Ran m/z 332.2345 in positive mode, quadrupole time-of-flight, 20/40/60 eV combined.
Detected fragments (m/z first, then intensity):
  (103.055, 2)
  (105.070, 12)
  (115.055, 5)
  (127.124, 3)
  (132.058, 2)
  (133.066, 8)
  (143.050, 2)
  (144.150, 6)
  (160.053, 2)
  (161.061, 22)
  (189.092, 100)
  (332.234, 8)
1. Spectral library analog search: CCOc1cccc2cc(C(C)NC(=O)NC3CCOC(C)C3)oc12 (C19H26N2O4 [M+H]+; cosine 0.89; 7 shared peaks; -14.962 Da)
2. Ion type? [M+H]+
3. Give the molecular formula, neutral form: C19H29N3O2
4. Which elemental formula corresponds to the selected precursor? C19H30N3O2+
5. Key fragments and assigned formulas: 189.092 C12H13O2+, 161.061 C10H9O2+, 144.150 C7H18N3+, 133.066 C9H9O+, 105.070 C8H9+
6. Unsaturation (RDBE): 7
7. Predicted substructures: secondary amine; tertiary amine; benzene ring; piperazine; furan
8. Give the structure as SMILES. CCOc1cccc2cc(C(C)NCC3CN(C)CCN3C)oc12
9. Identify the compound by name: [(1,4-dimethylpiperazin-2-yl)methyl][1-(7-ethoxy-1-benzofuran-2-yl)ethyl]amine
